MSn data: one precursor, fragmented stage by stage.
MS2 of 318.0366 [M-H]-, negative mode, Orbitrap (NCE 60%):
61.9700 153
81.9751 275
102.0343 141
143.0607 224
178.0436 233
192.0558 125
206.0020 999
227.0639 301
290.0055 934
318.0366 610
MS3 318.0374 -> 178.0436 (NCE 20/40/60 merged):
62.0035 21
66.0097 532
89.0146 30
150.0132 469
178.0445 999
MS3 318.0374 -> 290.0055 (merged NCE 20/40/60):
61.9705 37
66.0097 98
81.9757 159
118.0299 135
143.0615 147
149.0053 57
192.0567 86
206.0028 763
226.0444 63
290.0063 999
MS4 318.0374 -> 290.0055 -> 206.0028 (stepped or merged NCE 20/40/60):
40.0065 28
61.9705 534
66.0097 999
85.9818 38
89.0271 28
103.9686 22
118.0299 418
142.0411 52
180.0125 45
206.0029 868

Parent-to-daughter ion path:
C14H12N3O2S2- -(C6H4O2S)-> C8H8N3S-
C14H12N3O2S2- -(C2H4)-> C12H8N3O2S2-
FORMULA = C14H13N3O2S2
SMILES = O=S1(=O)N=C(Nc2nc3c(s2)CCCC3)c2ccccc21
